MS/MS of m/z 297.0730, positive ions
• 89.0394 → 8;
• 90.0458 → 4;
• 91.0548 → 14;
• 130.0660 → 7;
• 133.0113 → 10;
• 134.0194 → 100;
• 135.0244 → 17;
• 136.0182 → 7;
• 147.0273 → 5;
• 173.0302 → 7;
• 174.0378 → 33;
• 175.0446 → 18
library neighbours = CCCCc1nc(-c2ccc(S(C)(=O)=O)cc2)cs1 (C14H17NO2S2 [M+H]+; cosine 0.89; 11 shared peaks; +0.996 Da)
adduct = [M+H]+
candidate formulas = C11H10F2N6S (+0.5 ppm), C13H16N2O2S2 (+1.4 ppm), C17H12O5 (-9.3 ppm); 59 CHNOPSFCl formulas within 10 ppm
formula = C13H16N2O2S2
precursor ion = C13H17N2O2S2+
fragments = 175.0446 C10H9NS+; 174.0378 C10H8NS+; 173.0302 C10H7NS+
smiles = CC(C)Cc1nc(-c2ccc(S(N)(=O)=O)cc2)cs1
instrument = Bruker timsTOF Pro 2
collision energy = 60 eV
ccs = 173.5
